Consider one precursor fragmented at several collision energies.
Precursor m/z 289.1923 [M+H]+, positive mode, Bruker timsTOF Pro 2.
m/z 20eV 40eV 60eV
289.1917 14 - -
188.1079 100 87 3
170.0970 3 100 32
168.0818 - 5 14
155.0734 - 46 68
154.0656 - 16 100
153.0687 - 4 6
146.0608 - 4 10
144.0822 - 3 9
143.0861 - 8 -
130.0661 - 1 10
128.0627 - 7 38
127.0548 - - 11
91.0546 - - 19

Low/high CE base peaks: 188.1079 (C12H14NO+) / 154.0656 (C11H8N+).
Question: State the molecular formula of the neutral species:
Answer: C17H24N2O2
Question: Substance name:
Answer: 1-{2-[2-(methoxymethyl)azetidine-1-carbonyl]-4-methylphenyl}pyrrolidine
Question: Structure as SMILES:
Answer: COCC1CCN1C(=O)c1cc(C)ccc1N1CCCC1
